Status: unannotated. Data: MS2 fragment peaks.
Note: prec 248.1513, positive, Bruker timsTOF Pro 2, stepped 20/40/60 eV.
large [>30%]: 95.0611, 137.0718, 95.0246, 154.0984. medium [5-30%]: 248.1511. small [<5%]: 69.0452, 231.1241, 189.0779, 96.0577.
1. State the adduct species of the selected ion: [M+H]+
2. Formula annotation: C12H17N5O
3. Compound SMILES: CC(NC(=O)c1ccn(C(C)C)n1)c1ncc[nH]1
